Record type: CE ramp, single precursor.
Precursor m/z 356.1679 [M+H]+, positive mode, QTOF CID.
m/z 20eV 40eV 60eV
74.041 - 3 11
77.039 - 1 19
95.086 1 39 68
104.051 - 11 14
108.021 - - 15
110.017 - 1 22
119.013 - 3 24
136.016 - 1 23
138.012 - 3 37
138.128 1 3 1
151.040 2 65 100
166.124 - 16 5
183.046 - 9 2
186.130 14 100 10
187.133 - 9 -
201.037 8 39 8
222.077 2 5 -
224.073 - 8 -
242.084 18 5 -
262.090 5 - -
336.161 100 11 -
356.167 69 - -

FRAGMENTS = 336.161 C18H23FNO4+, 242.084 C11H13FNO4+, 201.037 C9H7F2O3+, 119.013 C7H3O2+, 108.021 C6H4O2+, 95.086 C7H11+, 77.039 C6H5+
FORMULA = C18H23F2NO4
SMILES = c1(C(=O)N2CCOC3(CCCCC3)C2)cccc(OC)c1OC(F)F
NAME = 4-[2-(difluoromethoxy)-3-methoxybenzoyl]-1-oxa-4-azaspiro[5.5]undecane
